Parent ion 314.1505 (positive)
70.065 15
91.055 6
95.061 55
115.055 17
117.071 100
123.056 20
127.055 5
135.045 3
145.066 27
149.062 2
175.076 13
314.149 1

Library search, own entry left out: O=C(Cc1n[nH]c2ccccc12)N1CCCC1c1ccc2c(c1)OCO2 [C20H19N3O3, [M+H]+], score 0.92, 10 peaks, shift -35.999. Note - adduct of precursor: [M+H]+. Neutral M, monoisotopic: 313.1426. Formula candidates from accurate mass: C17H19N3O3 (+1.9 ppm), C10H16FN9O2 (+6.8 ppm), C12H17F2N7O (-9.7 ppm); 35 CHNOPSFCl formulas within 10 ppm. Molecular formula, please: C17H19N3O3. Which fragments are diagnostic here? 91.055 = benzyl/tropylium; 70.065 = pyrrolinium (proline/pyrrolidine immonium). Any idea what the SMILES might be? c12cc(C3CCCN3C(=O)Cc3cnn(C)c3)ccc1OCO2. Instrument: Bruker timsTOF Pro 2. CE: 40 eV. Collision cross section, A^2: 175.5.
